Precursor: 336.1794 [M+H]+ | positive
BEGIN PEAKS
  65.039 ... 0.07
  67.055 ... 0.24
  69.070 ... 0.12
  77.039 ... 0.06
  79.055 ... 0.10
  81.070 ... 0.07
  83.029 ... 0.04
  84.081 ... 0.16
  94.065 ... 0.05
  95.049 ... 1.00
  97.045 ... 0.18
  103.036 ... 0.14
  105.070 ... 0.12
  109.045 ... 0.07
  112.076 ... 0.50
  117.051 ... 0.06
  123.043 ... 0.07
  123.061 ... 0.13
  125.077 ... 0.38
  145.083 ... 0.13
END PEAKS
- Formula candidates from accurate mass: C13H26ClN5O3 (-0.9 ppm), C16H24F3NO3 (+3.9 ppm), C14H21N7O3 (+4.6 ppm), C11H25N7O3S (-5.5 ppm); 29 CHNOPSFCl formulas within 10 ppm
- State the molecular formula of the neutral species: C16H24F3NO3
- Fragmentation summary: 112.076 C6H10NO+, 97.045 C6H6F+, 95.049 C6H7O+, 84.081 C5H10N+, 67.055 C5H7+
- Suggested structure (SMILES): C1CCC(NC(=O)CC2CCC(C(F)(F)F)CC2)C1C(=O)OC
- MS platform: Bruker timsTOF Pro 2
- Energy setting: 60 eV
- Collision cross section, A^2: 174.6
